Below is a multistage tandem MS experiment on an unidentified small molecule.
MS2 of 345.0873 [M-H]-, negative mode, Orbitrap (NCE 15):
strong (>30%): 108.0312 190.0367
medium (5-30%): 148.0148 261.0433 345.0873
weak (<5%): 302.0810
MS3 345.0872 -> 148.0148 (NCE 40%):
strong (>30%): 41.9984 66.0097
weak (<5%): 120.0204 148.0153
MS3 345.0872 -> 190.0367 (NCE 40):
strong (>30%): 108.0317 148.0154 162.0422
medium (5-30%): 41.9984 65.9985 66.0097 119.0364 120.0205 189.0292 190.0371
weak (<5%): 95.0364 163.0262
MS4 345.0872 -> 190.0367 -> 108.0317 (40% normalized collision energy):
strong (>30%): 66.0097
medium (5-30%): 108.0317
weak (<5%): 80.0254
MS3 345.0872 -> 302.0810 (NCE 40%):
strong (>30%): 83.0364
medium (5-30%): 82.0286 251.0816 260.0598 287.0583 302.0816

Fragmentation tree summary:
C15H14ClN6O2- -(C8H10ClN)-> C7H4N5O2- -(C4H2O2)-> C3H2N5-
C15H14ClN6O2- -(CHNO)-> C14H13ClN5O-
Write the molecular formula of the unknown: C15H15ClN6O2. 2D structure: N(C)(Cc1ccc(Cl)cc1)C(=O)CCc1nc(-c2ncn[nH]2)no1.
